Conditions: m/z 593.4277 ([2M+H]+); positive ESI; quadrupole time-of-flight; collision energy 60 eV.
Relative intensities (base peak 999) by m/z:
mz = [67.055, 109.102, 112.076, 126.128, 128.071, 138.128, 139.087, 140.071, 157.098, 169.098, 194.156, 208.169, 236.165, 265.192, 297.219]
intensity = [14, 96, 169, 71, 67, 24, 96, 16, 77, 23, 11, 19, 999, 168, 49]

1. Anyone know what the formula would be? C16H28N2O3
2. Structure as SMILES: COCCC1(CNC(=O)C2(C)CCC(=O)NC2)CCCC1
